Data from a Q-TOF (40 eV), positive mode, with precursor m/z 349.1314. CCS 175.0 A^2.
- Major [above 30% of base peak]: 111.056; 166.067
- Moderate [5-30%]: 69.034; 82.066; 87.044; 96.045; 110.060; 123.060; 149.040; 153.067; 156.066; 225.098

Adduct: [M+H]+
Formula: C16H17FN4O4
Fragments: 225.098 C9H13N4O3+, 166.067 C9H9FNO+, 123.060 C8H8F+, 87.044 C4H7O2+, 69.034 C4H5O+
Smiles: c1(F)cccc2c1CN(C(=O)c1cn(C3COCC3O)nn1)CCO2
